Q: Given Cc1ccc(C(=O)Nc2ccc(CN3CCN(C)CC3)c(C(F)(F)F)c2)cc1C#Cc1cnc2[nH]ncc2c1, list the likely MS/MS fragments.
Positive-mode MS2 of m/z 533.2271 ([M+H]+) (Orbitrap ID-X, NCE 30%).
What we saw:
strong (>30%): 101.1069 [C5H13N2+] 260.0815 [C16H10N3O+]
weak (<5%): 99.0913 [C5H11N2+]
